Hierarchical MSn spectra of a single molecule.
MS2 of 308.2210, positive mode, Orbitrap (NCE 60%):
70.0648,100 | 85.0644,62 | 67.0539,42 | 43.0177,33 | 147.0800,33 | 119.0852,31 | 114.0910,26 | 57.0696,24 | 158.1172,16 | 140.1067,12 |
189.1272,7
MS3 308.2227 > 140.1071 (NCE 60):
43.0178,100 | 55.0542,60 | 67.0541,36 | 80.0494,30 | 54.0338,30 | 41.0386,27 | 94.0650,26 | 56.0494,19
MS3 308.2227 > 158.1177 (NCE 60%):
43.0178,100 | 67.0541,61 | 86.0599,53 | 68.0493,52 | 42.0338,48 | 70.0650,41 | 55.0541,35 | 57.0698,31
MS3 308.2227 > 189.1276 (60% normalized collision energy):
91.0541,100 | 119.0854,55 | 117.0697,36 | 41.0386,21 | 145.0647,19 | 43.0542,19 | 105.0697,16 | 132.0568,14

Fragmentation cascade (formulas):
C18H30NO3+ -(C10H16O2)-> C8H14NO+
C18H30NO3+ -(C10H14O)-> C8H16NO2+
C18H30NO3+ -(C5H13NO2)-> C13H17O+
1. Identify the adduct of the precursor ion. [M+H]+
2. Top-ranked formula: C18H29NO3
3. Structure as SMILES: c1cc(C)cc(OCC(O)CNCC2CCCO2)c1C(C)C
